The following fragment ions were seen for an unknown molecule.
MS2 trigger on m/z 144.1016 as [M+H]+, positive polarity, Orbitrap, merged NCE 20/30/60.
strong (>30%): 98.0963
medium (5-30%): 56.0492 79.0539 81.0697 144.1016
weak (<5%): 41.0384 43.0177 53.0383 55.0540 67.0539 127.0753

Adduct [M+H]+ -> M = 144.1016 - 1.0073 = 143.0943 Da
Lone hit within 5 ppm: C7H13NO2; error -2.1 ppm; RDBE 2.
Explaining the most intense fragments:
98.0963 C6H12N+, loss of formic acid (or H2O + CO) (CH2O2)
81.0697 C6H9+, loss of CH5NO2
79.0539 C6H7+, loss of CH7NO2
56.0492 C3H6N+, loss of C4H8O2
53.0383 C4H5+, loss of C3H9NO2
Proposed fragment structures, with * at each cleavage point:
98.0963 *C1(N)CCCCC1
81.0697 *C1(*)CCCCC1
79.0539 *C1(*)CCCCC1
What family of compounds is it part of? Organic acids and derivatives / Carboxylic acids and derivatives
The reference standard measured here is 1-Aminocyclohexanecarboxylic acid, C7H13NO2, NC1(C(=O)O)CCCCC1.
